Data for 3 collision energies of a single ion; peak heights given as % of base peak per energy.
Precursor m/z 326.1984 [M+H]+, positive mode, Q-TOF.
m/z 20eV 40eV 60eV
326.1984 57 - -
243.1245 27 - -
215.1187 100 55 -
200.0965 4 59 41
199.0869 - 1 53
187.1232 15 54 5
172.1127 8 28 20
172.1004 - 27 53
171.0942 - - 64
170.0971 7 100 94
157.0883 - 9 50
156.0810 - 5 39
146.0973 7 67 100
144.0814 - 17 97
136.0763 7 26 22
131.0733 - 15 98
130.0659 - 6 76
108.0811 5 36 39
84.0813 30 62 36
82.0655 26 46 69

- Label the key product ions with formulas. 243.1245 C13H15N4O+, 144.0814 C10H10N+, 131.0733 C9H9N+, 130.0659 C9H8N+, 84.0813 C5H10N+, 82.0655 C5H8N+
- Which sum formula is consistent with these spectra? C18H23N5O
- Compound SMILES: Cc1cccc2c1CCN2C(=O)c1nnn(C2CCNCC2)c1C
- Annotated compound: 4-methyl-1-[5-methyl-1-(piperidin-4-yl)-1H-1,2,3-triazole-4-carbonyl]-2,3-dihydro-1H-indole
